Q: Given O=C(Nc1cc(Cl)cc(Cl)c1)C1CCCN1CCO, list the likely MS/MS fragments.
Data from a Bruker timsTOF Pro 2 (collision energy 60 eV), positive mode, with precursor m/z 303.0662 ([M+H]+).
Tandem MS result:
MZ 68.049 INT 4 <C4H6N+>
MZ 70.065 INT 61 <C4H8N+>
MZ 96.081 INT 9 <C6H10N+>
MZ 114.092 INT 100 <C6H12NO+>
CCS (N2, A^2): 174.6
